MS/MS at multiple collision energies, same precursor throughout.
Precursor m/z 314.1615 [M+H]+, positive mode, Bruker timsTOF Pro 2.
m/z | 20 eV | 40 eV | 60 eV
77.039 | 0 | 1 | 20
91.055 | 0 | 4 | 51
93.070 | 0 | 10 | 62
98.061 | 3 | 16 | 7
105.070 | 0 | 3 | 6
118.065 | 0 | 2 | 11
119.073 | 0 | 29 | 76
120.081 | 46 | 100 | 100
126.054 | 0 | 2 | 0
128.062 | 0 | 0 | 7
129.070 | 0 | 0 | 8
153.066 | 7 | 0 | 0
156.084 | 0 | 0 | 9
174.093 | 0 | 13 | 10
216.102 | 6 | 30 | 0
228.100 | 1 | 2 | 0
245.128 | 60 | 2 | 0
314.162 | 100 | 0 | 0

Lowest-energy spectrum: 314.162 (C16H20N5O2+) on top. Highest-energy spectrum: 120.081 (C8H10N+) on top.
1. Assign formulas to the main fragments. 245.128 C14H17N2O2+; 216.102 C13H14NO2+; 174.093 C11H12NO+; 120.081 C8H10N+; 119.073 C8H9N+; 118.065 C8H8N+; 98.061 C5H8NO+; 93.070 C7H9+
2. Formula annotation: C16H19N5O2
3. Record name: 6-oxo-N-({4-[(1H-1,2,4-triazol-1-yl)methyl]phenyl}methyl)piperidine-3-carboxamide
4. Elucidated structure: O=C1CCC(C(=O)NCc2ccc(Cn3cncn3)cc2)CN1
